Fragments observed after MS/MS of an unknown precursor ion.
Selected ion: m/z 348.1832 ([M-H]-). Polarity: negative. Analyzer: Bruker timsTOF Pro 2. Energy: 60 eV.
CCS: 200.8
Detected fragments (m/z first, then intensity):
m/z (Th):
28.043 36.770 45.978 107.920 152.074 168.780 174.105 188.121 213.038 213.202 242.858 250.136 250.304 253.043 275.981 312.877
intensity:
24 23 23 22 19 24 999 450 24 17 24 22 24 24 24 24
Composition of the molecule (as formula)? C20H23N5O. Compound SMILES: CC(C)c1n[nH]c(C2CN(C(=O)c3ccc(C#N)cc3)CC2C2CC2)n1. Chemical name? 4-[(3R,4R)-3-cyclopropyl-4-[3-(propan-2-yl)-1H-1,2,4-triazol-5-yl]pyrrolidine-1-carbonyl]benzonitrile.
